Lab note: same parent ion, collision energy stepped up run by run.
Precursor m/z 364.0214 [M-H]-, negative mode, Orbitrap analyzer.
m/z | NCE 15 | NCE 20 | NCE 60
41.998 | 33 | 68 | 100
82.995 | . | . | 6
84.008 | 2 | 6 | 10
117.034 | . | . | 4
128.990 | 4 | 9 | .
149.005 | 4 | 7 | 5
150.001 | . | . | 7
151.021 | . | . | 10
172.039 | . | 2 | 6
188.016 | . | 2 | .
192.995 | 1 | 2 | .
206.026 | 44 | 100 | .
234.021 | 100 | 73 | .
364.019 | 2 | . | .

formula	C17H13ClFNO3S
smiles	O=C(NCC(O)c1ccc(-c2ccsc2)o1)c1c(F)cccc1Cl
